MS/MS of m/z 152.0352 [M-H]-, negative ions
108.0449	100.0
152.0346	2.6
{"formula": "C7H7NO3", "fragments": "108.0449 C6H6NO-", "smiles": "Cc1cc(C(=O)O)[nH]c(=O)c1", "instrument": "Orbitrap ID-X", "collision_energy": "NCE 20"}
